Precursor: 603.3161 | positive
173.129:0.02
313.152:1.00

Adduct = [2M+Na]+
Formula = C16H22N2O3
Smiles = O=C(NCC1CCCO1)NCC1Cc2ccccc2CO1
Instrument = Bruker timsTOF Pro 2
Collision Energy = 40 eV
Ccs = 239.5
